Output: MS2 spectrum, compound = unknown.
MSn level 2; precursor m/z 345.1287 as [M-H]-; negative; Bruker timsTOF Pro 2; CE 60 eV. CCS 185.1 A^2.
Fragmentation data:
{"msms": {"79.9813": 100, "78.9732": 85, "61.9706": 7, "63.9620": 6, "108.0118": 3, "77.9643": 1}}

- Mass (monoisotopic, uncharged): 346.1351
- Parent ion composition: C18H21N2O3S-
- Molecular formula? C18H22N2O3S
- Structural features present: amide, sulfonamide, benzene ring
- Compound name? N-(1,3-diphenylpropyl)-2-sulfamoylpropanamide
- Annotated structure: CC(C(=O)NC(CCc1ccccc1)c1ccccc1)S(N)(=O)=O
